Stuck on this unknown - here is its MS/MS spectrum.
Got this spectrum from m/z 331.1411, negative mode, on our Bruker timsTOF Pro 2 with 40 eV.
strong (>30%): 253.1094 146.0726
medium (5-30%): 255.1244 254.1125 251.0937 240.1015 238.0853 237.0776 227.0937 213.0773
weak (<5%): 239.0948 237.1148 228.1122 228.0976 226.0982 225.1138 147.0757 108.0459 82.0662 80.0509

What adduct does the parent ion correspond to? [M-H]-
What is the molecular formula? C16H20N4O4
Functional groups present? carboxylic acid, amide, methoxy, pyridine, pyrrolidine, pyrazole
Structure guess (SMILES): COCC1(C(=O)O)CCCN1C(=O)c1cnc2c(c1)c(C)nn2C
